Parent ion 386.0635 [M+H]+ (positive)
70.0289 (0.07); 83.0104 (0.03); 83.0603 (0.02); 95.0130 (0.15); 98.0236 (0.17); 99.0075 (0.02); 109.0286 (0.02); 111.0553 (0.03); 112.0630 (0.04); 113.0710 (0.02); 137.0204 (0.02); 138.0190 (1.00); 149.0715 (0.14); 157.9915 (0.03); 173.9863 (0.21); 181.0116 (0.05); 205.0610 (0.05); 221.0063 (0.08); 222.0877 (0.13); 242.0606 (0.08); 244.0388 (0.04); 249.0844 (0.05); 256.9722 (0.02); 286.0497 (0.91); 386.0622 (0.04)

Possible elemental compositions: C11H12F4N5O4P (-0.2 ppm), C12H14F3N3O6S (+1.8 ppm), C10H17ClF4N3O4P (-5.0 ppm), C9H16Cl2F3N5O4 (+8.0 ppm); 179 CHNOPSFCl formulas within 10 ppm. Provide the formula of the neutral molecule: C12H14F3N3O6S. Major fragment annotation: 286.0497 C10H12N3O5S+, 98.0236 C4H4NO2+, 95.0130 C5H3O2+. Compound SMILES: NC(=O)c1ccc(S(=O)(=O)N2CCN(C(=O)OCC(F)(F)F)CC2)o1. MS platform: Bruker timsTOF Pro 2. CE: 20/40/60 eV combined. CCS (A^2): 170.1.
